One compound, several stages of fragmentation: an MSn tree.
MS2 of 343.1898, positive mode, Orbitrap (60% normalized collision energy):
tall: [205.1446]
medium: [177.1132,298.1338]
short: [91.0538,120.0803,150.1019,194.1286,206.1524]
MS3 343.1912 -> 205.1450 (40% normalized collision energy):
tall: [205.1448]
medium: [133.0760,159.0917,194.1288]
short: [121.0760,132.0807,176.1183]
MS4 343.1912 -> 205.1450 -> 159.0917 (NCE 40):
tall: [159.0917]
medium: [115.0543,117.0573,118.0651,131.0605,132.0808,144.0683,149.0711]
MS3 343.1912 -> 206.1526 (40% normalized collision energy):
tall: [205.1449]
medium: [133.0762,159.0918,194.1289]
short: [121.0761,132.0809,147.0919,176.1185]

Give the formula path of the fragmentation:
C14H27N6O2S+ -(C3H10N2O2S)-> C11H17N4+ -(CH6N2)-> C10H11N2+
C14H27N6O2S+ -(C3H9N2O2S)-> C11H18N4+
1. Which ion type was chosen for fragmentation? [M+H]+
2. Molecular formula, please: C14H26N6O2S
3. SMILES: Cc1cc(N2CCCCC2)nc(NCCNS(=O)(=O)N(C)C)n1
